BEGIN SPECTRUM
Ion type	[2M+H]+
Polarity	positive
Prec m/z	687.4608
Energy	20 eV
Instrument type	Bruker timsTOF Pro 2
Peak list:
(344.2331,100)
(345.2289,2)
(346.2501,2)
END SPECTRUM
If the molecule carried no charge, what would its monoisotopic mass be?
343.2260
What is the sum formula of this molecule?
C20H29N3O2
